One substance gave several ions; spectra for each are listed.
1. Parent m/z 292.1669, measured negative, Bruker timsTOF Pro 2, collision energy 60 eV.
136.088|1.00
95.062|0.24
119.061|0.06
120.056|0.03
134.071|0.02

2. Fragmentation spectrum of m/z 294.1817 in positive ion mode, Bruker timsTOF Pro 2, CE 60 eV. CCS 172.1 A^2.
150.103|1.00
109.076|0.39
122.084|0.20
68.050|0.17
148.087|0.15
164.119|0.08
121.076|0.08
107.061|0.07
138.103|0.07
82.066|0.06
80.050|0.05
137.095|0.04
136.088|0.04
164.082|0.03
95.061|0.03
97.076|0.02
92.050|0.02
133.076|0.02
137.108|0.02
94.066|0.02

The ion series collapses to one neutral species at 293.1742 from 292.1669 as [M-H]-, 293.1744 from 294.1817 as [M+H]+.
formula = C15H23N3O3
fragments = from the [M+H]+ precursor, 150.103 C8H12N3+; 148.087 C8H10N3+; 122.084 C7H10N2+; 109.076 C6H9N2+; 68.050 C4H6N+
smiles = Cc1nc(C)c(C)c(NCC(C(=O)O)C2CCOCC2)n1
name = 2-(oxan-4-yl)-3-[(2,5,6-trimethylpyrimidin-4-yl)amino]propanoic acid
